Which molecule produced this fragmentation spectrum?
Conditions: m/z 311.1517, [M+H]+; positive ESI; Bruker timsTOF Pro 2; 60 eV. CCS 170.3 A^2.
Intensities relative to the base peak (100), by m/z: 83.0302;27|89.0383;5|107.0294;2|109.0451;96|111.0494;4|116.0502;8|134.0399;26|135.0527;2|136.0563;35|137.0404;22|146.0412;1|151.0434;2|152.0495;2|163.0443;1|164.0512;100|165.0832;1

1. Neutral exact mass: 310.1441
2. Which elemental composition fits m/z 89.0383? C7H5+
3. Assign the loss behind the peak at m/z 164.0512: C5H13N3O2
4. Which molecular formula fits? C14H19FN4O3
5. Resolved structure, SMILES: CCCNC(=O)NC(=O)CNc1cc(C(N)=O)cc(F)c1C
